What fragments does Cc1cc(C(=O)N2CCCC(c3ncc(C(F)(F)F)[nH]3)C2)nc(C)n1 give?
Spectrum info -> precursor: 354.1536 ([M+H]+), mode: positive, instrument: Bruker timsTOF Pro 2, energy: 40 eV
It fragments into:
strong (>30%): 107.061 181.078 183.074 203.080 [C9H10F3N2+]
medium (5-30%): 109.077 [C6H9N2+] 152.083 [C7H10N3O+] 157.058 161.072 [C9H9N2O+] 163.068 164.081 [C8H10N3O+] 191.080 [C8H10F3N2+] 201.084
CCS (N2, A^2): 174.1
